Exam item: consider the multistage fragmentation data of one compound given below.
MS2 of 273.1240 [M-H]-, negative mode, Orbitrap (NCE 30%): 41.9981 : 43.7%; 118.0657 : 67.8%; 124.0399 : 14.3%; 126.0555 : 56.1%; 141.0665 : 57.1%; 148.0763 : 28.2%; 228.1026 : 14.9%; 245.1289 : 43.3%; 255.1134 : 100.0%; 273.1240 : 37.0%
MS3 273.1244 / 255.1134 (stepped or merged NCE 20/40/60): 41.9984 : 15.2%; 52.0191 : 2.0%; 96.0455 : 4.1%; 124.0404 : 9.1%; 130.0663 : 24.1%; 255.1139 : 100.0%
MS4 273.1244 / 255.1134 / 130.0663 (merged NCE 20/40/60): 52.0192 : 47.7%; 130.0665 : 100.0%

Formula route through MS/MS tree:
C15H17N2O3-, minus H2O gives C15H15N2O2-, minus C6H7NO2 gives C9H8N-
1. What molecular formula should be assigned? C15H18N2O3
2. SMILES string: O=C1CC(C(=O)NC2c3ccccc3CC2O)CCN1
